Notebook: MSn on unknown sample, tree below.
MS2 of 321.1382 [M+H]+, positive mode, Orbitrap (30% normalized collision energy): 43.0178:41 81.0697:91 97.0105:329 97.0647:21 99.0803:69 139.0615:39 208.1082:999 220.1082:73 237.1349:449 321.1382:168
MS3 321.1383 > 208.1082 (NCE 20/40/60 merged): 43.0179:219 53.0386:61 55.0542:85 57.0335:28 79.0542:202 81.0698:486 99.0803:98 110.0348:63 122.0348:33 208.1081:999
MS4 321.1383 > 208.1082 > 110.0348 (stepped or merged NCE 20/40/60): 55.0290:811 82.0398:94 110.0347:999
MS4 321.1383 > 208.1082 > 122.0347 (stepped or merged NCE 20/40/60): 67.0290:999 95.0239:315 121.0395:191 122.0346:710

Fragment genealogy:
C15H21N4O2S+ -(C5H7NS)-> C10H14N3O2+ -(C6H10O)-> C4H4N3O+
C15H21N4O2S+ -(C5H7NS)-> C10H14N3O2+ -(C5H10O)-> C5H4N3O+
1. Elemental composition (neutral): C15H20N4O2S
2. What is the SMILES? O=C(NCc1cccs1)Nc1cnn(CC2CCCCO2)c1
